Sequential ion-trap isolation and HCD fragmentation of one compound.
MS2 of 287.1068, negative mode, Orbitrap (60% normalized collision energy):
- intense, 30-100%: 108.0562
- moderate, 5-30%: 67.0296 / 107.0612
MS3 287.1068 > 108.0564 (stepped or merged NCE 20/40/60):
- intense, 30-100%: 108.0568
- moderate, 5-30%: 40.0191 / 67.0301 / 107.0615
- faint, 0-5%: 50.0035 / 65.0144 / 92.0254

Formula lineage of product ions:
C15H16ClN4- -(C10H10ClN)-> C5H6N3-
ADDUCT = [M-H]-
FORMULA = C15H17ClN4
SMILES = Cc1nccc(NC2CCN(c3ccc(Cl)cc3)C2)n1
